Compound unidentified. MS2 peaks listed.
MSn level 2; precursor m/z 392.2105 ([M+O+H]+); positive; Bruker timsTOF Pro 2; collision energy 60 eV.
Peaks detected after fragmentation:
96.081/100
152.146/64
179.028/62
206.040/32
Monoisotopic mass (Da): 375.2093. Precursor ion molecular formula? C19H30N5O2S+. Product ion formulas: 206.040 C9H8N3OS+; 96.081 C6H10N+. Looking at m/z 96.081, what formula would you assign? C6H10N+. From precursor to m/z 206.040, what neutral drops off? C10H22N2O. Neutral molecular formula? C19H29N5OS. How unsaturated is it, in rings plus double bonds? 8. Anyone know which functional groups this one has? amide, tertiary amine, piperidine, pyrazole, thiazole. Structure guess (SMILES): CCc1csc(-n2cc(C(=O)NCC3CCCN(CC(C)C)C3)cn2)n1.
